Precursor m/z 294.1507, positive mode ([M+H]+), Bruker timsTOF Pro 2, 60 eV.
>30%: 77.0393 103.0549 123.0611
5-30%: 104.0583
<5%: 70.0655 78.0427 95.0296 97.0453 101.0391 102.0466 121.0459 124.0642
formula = C16H20FNO3
smiles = CC(CN(C(=O)C(C)c1ccccc1F)C1CC1)C(=O)O
